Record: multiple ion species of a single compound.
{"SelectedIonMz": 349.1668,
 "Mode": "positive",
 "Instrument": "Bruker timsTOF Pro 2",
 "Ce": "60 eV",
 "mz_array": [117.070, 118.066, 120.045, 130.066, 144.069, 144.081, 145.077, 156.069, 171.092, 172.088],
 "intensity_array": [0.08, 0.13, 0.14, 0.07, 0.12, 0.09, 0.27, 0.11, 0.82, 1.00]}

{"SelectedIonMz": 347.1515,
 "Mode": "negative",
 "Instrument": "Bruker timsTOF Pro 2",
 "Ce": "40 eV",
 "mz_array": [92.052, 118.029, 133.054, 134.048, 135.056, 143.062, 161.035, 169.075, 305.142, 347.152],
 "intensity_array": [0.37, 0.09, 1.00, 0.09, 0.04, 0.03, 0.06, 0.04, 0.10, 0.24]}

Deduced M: 348.1595 from 349.1668 as [M+H]+; 348.1588 from 347.1515 as [M-H]-.
1. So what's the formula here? C20H20N4O2
2. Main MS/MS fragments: from the [M-H]- precursor, 305.142 C18H17N4O-, 161.035 C8H5N2O2-, 134.048 C7H6N2O-, 118.029 C7H4NO-, 92.052 C6H6N-
3. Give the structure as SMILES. CC(=O)Nc1ccc(C(=O)NC(C)c2ccc(-n3ccnc3)cc2)cc1
